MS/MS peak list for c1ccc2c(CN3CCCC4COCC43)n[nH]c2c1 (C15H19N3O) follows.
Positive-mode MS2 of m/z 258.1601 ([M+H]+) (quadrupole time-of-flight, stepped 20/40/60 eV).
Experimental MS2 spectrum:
77.0394 17 C6H5+
104.0501 15
128.1074 35 C7H14NO+
131.0610 100 C8H7N2+
258.1608 28 C15H20N3O+
Collision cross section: 160.7
